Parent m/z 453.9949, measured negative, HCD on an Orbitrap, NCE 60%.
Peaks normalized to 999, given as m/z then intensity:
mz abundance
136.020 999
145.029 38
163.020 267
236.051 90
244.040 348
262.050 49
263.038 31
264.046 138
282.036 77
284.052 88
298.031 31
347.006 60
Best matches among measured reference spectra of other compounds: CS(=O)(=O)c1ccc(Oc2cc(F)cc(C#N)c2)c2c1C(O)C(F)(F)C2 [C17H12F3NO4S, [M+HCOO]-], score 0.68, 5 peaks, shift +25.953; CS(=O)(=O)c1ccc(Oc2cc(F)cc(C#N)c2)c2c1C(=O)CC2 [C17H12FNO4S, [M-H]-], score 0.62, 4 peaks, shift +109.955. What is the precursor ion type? [M+Cl]-. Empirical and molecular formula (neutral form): C17H10F5NO4S. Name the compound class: Organooxygen compounds / Ethers. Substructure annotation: sulfone; alcohol; nitrile; benzene ring; aryl fluoride. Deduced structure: c1(C#N)cc(F)cc(Oc2ccc(S(=O)(=O)C(F)F)c3c2CC(F)(F)C3O)c1. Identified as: (Rac)-PT2399.
